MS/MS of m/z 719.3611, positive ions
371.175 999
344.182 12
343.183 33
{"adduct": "[2M+Na]+", "formula": "C19H25FN2O3", "rdbe": "8", "instrument": "Bruker timsTOF Pro 2", "collision_energy": "60 eV", "ccs": "263.1"}
